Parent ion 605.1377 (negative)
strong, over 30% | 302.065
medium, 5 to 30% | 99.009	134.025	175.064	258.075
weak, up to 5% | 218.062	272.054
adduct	[2M-H]-
formula	C13H12F3NO4
groups	carboxylic acid; lactam; benzene ring; trifluoromethyl
smiles	OC(=O)C1CC(=O)N(c2ccc(OCC(F)(F)F)cc2)C1
instrument	Bruker timsTOF Pro 2
collision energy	20/40/60 eV combined
ccs	223.6
